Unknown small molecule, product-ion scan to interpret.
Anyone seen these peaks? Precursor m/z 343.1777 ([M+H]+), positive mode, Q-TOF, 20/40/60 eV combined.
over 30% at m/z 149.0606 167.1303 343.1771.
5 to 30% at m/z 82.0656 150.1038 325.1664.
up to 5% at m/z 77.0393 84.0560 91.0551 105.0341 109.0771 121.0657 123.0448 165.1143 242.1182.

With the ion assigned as [M+H]+, the free molecule has mass 343.1777 - 1.0073 = 342.1704.
How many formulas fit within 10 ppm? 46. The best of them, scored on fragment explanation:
C15H23FN4O4 +0.3 ppm, 100%
C11H22N10OS +1.6 ppm, 100%
C18H22N4O3 +3.6 ppm, 100%
Tie-break: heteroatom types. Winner C18H22N4O3 (+3.6 ppm, RDBE 10); runner-up C15H23FN4O4 needs more element kinds.
Interpretation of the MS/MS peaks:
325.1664 C18H21N4O2+, loss of water (H2O)
167.1303 C8H15N4+, loss of C10H8O3
150.1038 C8H12N3+, loss of C10H11NO3
149.0606 C9H9O2+, loss of C9H14N4O
82.0656 C5H8N+, loss of C13H15N3O3
What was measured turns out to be Cn1cnnc1C1CCN(C(=O)Cc2ccc3c(c2)OCCO3)CC1, i.e. C18H22N4O3.
